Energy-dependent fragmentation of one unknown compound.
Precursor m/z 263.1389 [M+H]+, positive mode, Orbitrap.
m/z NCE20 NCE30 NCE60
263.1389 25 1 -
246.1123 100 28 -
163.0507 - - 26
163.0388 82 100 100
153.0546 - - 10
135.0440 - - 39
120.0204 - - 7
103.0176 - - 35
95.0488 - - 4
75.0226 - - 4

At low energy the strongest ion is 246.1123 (C14H16NO3+), but at high energy 163.0388 (C9H7O3+) outgrows it.
1. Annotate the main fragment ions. 246.1123 C14H16NO3+, 163.0388 C9H7O3+, 135.0440 C8H7O2+, 103.0176 C7H3O+
2. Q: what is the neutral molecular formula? C14H18N2O3
3. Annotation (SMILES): COC(=O)c1ccc(C(=O)N2CCC(N)CC2)cc1
